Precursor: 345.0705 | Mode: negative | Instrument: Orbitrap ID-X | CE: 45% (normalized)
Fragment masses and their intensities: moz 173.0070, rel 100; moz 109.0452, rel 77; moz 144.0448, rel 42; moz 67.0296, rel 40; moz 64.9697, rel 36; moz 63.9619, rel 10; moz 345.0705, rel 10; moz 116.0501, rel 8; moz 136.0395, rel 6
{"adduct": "[M-H]-", "formula": "C17H15FN2O3S", "groups": "sulfonamide; benzene ring; pyridine; furan; aryl fluoride", "smiles": "c1cc(F)cc(C)c1S(=O)(=O)NCc1cccnc1-c1ccco1"}
